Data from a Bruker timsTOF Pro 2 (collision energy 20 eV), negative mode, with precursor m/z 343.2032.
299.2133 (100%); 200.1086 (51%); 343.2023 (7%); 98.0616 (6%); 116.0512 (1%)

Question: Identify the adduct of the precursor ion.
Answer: [M-H]-
Question: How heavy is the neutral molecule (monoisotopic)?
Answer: 344.2100
Question: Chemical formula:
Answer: C20H28N2O3
Question: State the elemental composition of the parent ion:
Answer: C20H27N2O3-
Question: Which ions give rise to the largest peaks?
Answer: 299.2133 C19H27N2O-, 200.1086 C13H14NO-, 98.0616 C5H8NO-
Question: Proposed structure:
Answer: CC1CCCCN1Cc1ccccc1CNC(=O)C1(C(=O)O)CCC1
